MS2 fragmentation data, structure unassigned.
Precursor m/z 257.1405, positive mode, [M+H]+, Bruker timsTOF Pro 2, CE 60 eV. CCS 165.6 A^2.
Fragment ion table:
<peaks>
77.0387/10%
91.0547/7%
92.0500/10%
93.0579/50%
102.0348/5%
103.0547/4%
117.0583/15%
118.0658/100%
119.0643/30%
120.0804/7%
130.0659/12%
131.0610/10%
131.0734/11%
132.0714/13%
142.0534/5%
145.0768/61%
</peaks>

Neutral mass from [M+H]+: 257.1405 - 1.0073 = 256.1332 Da.
10 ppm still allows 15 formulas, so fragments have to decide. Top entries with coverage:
C11H17FN4O2 -1.3 ppm, 61%
C14H16N4O +3.2 ppm, 88%
C12H21N2O2P -3.3 ppm, 65%
C7H13FN10 +9.2 ppm, 88%
C11H20N4OS -10.0 ppm, 74%
Both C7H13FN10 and C14H16N4O rationalize the MS/MS pattern to the same extent, and the correct formula is C14H16N4O (+3.2 ppm, RDBE 9).
Breaking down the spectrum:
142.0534 C9H6N2+, loss of C5H11N2O
93.0579 C6H7N+, loss of C8H10N3O
92.0500 C6H6N+, loss of C8H11N3O
77.0387 C6H5+, loss of C8H12N4O
So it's O=C(Nc1cc(-c2ccnc(C)c2)n[nH]1)C1(C)CC1, which fits C14H16N4O.
